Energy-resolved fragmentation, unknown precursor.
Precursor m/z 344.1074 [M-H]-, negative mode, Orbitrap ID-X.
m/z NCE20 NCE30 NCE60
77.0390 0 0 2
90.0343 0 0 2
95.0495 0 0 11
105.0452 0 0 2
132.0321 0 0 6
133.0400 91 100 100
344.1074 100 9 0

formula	C17H19N3O3S
smiles	Cc1ccc(S(=O)(=O)NCCn2cc(-c3ccco3)cn2)cc1C
